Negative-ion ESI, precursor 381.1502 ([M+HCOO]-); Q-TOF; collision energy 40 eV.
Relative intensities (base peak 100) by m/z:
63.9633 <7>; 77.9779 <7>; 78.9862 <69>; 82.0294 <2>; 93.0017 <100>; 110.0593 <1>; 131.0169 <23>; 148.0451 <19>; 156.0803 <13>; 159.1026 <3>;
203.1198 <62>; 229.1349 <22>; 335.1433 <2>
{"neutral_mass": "336.1508", "precursor_ion": "C18H25N2O5S-", "fragments": "229.1349 C14H17N2O-; 203.1198 C12H15N2O-; 156.0803 C11H10N-; 148.0451 C5H10NO2S-; 131.0169 C5H7O2S-; 93.0017 C2H5O2S-; 78.9862 CH3O2S-; 63.9633 O2S-", "formula": "C17H24N2O3S", "rdbe": "7", "groups": "urea; benzene ring", "smiles": "O=C(NCC1CC(c2ccccc2)C1)NC1CCCS(=O)(=O)C1"}
